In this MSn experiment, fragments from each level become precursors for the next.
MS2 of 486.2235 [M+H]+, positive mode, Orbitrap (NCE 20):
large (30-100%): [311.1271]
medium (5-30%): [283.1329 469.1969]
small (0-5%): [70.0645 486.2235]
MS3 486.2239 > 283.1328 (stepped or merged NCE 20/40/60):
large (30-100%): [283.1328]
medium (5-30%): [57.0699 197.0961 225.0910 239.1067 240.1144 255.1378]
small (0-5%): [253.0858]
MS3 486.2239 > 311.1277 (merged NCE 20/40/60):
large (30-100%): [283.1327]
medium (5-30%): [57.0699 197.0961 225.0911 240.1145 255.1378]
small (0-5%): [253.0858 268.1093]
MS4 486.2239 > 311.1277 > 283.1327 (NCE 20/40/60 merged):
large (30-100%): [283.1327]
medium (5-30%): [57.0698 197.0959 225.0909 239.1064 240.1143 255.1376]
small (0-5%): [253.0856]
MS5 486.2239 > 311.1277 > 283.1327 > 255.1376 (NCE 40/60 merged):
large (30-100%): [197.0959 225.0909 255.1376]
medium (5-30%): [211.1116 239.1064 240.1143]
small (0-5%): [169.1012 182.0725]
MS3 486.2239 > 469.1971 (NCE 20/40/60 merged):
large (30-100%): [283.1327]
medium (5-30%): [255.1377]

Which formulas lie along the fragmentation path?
C25H32N3O7+ -(C7H13N3O4)-> C18H19O3+
C25H32N3O7+ -(C6H13N3O3)-> C19H19O4+ -(CO)-> C18H19O3+ -(CO)-> C17H19O2+
C25H32N3O7+ -(H3N)-> C25H29N2O7+
Question: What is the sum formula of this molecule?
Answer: C25H31N3O7
Question: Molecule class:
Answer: Coumarins and derivatives
Question: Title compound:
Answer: EiM07-29236
Question: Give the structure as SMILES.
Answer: Cc1c(CC(=O)NC(CCCNC(N)=O)C(=O)O)c(=O)oc2c(C)c3occ(C(C)(C)C)c3cc12
